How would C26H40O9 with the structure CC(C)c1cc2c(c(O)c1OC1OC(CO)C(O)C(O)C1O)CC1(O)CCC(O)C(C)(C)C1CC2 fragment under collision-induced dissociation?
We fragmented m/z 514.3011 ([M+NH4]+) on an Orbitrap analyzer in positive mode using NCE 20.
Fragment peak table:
317.2116 ... 100 <C20H29O3+>, 299.2011 ... 67 <C20H27O2+>, 191.1068 ... 5 <C12H15O2+>, 215.1071 ... 5 <C14H15O2+>
